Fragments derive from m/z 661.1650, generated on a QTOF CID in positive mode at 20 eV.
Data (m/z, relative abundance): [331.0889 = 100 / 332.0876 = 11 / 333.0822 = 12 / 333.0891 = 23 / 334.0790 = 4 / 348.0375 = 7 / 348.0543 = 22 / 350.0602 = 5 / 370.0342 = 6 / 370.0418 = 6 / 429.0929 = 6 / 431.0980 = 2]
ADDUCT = [2M+H]+
NEUTRAL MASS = 330.0805
FORMULA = C14H19ClN2O3S
